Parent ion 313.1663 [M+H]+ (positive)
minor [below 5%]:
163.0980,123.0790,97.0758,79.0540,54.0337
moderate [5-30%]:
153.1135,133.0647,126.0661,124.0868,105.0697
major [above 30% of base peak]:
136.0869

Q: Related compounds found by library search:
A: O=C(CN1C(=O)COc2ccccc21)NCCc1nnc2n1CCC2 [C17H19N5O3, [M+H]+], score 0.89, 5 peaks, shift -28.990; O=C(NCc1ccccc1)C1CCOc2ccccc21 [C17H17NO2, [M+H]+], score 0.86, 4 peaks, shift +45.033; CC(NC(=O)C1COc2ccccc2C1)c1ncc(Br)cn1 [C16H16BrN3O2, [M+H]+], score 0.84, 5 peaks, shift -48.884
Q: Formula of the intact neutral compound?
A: C17H20N4O2
Q: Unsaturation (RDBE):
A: 10
Q: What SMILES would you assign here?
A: O=C(NCCc1nnc2n1CCC2)C1CCOc2ccccc21
Q: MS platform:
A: Orbitrap ID-X
Q: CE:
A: NCE 60
